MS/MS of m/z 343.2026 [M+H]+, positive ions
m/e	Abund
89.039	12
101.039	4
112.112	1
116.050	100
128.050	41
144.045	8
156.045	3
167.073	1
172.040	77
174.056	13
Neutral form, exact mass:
342.1943
MolecularFormula:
C20H26N2O3
What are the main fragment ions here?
174.056 C10H8NO2+; 172.040 C10H6NO2+; 144.045 C9H6NO+; 128.050 C9H6N+; 116.050 C8H6N+
What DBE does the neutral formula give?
9
Predicted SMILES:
CCCOc1nc2ccccc2cc1C(=O)N1CCC(O)C(C)(C)C1
Instrument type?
Bruker timsTOF Pro 2
CE:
60 eV
Collision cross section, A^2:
186.0
